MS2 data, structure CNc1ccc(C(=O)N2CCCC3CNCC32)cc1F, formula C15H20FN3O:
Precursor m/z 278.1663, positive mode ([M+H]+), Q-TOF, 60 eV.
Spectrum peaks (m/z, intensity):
large | 77.040, 97.046, 104.051, 124.057, 152.052
medium | 83.030, 95.030, 96.038
